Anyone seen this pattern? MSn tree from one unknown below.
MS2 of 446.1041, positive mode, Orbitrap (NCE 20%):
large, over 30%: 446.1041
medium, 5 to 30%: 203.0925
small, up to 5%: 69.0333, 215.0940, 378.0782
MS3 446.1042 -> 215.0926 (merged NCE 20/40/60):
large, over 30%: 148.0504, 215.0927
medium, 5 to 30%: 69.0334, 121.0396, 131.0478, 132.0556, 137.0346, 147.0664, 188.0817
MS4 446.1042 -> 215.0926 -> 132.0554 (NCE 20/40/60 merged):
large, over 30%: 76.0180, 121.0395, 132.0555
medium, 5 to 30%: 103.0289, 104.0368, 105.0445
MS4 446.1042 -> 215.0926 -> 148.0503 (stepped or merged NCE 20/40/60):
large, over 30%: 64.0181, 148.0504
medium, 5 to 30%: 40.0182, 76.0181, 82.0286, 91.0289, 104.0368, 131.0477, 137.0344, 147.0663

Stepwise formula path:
C20H21ClN5O3S+ -(C9H10ClNO2S)-> C11H11N4O+ -(C4H5NO)-> C7H6N3+
C20H21ClN5O3S+ -(C9H10ClNO2S)-> C11H11N4O+ -(C4H5N)-> C7H6N3O+
1. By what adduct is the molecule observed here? [M+H]+
2. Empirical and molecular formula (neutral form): C20H20ClN5O3S
3. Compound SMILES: O=S(=O)(c1cccc(Cl)c1)N1CCN(c2ccc(-c3noc(C4CC4)n3)cn2)CC1
